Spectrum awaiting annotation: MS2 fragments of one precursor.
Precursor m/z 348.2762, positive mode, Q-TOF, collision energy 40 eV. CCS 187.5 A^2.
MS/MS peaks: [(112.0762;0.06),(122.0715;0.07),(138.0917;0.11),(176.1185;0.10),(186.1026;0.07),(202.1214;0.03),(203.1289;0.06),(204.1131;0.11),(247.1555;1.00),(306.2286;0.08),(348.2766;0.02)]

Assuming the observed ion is [M+H]+, M is 348.2762 - 1.0073 = 347.2689 Da.
Candidates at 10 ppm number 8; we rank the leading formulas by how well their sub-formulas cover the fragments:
C19H33N5O +1.2 ppm, 96%
C18H37NO5 +5.0 ppm, 69%
C19H41NS2 +2.5 ppm, 64%
C17H38N3O2P -3.6 ppm, 63%
C19H33N5O (+1.2 ppm, RDBE 6) gives the best fit to the product ions.
What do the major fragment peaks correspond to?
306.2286 C16H28N5O+, loss of propene (C3H6)
247.1555 C13H19N4O+, loss of C6H15N
204.1131 C11H14N3O+, loss of C8H20N2
186.1026 C11H12N3+, loss of C8H22N2O
176.1185 C10H14N3+, loss of C9H20N2O
138.0917 C8H12NO+, loss of C11H22N4
122.0715 C6H8N3+, loss of C13H26N2O
Proposed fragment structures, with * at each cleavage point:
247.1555 *CCNC(=O)C1CCN(c2ccnc(C)n2)CC1
204.1131 *C(=O)C1CCN(c2ccnc(C)n2)CC1
176.1185 *C1CCN(c2ccnc(C)n2)CC1
Thus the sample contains N-{2-[bis(propan-2-yl)amino]ethyl}-1-(2-methylpyrimidin-4-yl)piperidine-4-carboxamide (C19H33N5O), drawn as Cc1nccc(N2CCC(C(=O)NCCN(C(C)C)C(C)C)CC2)n1.
